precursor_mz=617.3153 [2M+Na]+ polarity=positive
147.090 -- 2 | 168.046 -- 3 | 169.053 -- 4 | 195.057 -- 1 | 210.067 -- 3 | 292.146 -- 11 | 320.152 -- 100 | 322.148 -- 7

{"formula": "C13H23N5OS", "fragments": "320.152 C13H23N5NaOS+; 169.053 C6H9N4S+", "smiles": "CC(C)(C)NC(=O)CSc1nnnn1C1CCCCC1", "name": "N-tert-butyl-2-[(1-cyclohexyl-1H-1,2,3,4-tetrazol-5-yl)sulfanyl]acetamide", "instrument": "Bruker timsTOF Pro 2", "collision_energy": "40 eV", "ccs": "256.8"}
